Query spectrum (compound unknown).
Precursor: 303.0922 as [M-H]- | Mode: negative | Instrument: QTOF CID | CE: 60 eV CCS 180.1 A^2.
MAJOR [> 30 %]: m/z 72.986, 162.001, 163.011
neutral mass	304.0994
precursor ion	C14H15N4O2S-
formula	C14H16N4O2S
rdbe	9
groups	methoxy, urea, benzene ring
smiles	N(C(=O)NC1CC1)c1nnc(Cc2cccc(OC)c2)s1
